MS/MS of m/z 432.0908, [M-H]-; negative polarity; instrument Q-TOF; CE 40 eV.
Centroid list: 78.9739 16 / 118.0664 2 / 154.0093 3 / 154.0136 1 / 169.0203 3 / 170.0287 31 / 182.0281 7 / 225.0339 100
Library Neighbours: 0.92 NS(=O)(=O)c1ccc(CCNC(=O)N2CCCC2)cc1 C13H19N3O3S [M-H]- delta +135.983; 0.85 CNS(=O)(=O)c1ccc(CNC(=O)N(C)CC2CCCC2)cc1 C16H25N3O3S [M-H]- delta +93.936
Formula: C19H20ClN5O3S
Precursor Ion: C19H19ClN5O3S-
Fragments: 225.0339 C9H9N2O3S-; 182.0281 C8H8NO2S-; 170.0287 C7H8NO2S-; 78.9739 HNO2S-
Smiles: c1cc(S(N)(=O)=O)ccc1CCNC(=O)c1nc(-n2nc(C)cc2C)ccc1Cl
